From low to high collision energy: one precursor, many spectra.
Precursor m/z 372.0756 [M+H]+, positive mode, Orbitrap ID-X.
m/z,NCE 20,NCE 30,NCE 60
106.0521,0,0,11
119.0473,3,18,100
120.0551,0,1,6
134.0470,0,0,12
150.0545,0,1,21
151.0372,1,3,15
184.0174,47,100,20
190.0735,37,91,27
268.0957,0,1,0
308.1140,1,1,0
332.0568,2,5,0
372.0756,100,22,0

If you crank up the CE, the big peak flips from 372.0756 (C16H14N5O4S+) to 119.0473 (C6H5N3+).
1. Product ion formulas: 184.0174 C6H6N3O2S+; 150.0545 C8H8NO2+; 119.0473 C6H5N3+
2. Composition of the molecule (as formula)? C16H13N5O4S
3. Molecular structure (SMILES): N#CCN(c1ccc2c(c1)OCCO2)S(=O)(=O)c1ccc2nncn2c1
4. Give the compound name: N-(CYANOMETHYL)-N-(2,3-DIHYDRO-1,4-BENZODIOXIN-6-YL)-[1,2,4]TRIAZOLO[4,3-A]PYRIDINE-6-SULFONAMIDE
